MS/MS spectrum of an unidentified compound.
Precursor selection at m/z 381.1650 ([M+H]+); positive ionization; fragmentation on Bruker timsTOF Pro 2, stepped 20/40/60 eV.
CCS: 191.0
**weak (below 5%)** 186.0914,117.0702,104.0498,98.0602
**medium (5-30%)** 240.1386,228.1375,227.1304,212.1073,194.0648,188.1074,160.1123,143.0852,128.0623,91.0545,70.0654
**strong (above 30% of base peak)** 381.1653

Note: [M+H]+ assumed; M = 381.1650 - 1.0073 = 380.1577 Da.
With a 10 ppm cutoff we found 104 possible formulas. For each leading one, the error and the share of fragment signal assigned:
C19H23ClF2N4 -0.5 ppm, 100%
C17H19F3N6O +1.3 ppm, 100%
C18H24N2O7 -1.7 ppm, 100%
C19H25FN2O3S +1.9 ppm, 100%
C15H24N8S2 +3.1 ppm, 100%
Explained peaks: C19H25FN2O3S ties C18H24N2O7. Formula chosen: C19H25FN2O3S (+1.9 ppm, RDBE 8).
Subformula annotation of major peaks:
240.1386 C16H18NO+, loss of C3H8FNO2S
227.1304 C15H17NO+, loss of C4H9FNO2S
212.1073 C14H14NO+, loss of C5H12FNO2S
194.0648 C7H13FNO2S+, loss of C12H13NO
188.1074 C12H14NO+, loss of C7H12FNO2S
160.1123 C11H14N+, loss of C8H12FNO3S
70.0654 C4H8N+, loss of C15H18FNO3S; pyrrolinium (proline/pyrrolidine immonium)
Proposed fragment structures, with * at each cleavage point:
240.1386 *CCCC(*)c1nc(-c2ccccc2)c(C(C)C)o1
227.1304 *CCC(*)c1nc(-c2ccccc2)c(C(C)C)o1
212.1073 *CC(*)c1nc(-c2ccccc2)c(C(C)C)o1
194.0648 *C1CCCN1S(=O)(=O)CCCF
The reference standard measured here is 2-[1-(3-fluoropropanesulfonyl)pyrrolidin-2-yl]-4-phenyl-5-(propan-2-yl)-1,3-oxazole, C19H25FN2O3S, CC(C)c1oc(C2CCCN2S(=O)(=O)CCCF)nc1-c1ccccc1.
